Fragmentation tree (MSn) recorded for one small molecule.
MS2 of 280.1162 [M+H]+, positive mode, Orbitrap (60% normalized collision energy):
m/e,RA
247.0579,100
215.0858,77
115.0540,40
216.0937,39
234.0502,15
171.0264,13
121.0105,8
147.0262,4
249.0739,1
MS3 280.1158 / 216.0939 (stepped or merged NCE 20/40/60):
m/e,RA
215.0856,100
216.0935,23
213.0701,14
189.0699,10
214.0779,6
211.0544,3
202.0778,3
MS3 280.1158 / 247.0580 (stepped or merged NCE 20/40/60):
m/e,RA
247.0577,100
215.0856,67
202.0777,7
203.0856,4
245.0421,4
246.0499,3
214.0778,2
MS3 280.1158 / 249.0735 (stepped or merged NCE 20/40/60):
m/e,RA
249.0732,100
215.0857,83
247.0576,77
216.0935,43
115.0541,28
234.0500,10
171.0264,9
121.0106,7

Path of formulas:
C18H18NS+, minus CH7N gives C17H11S+
C18H18NS+, minus CH5N gives C17H13S+
formula	C18H17NS
smiles	CNCc1ccccc1Sc1cccc2ccccc12
name	IFN alpha-IFNAR-IN-1
